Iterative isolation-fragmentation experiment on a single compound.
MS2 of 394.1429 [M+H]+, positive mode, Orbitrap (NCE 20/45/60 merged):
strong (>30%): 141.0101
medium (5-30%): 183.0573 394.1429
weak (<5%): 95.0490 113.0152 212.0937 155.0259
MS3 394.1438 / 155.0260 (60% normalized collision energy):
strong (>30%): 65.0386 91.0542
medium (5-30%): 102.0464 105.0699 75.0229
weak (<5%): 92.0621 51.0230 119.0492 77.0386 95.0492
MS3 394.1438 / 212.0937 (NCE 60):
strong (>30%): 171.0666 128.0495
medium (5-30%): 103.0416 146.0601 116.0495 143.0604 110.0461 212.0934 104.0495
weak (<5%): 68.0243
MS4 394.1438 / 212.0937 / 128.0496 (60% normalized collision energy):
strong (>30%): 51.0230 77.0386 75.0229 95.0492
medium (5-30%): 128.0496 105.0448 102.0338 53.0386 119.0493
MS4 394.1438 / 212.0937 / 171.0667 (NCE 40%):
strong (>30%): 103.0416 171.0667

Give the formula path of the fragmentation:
C21H21ClN5O+, minus C13H13N5 gives C8H8ClO+
C21H21ClN5O+, minus C10H11ClO gives C11H10N5+, minus C2H3N gives C9H7N4+
1. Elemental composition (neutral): C21H20ClN5O
2. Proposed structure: CC(C)Oc1cc(Cl)ccc1CNc1cc(-c2ccccc2)nc2ncnn12
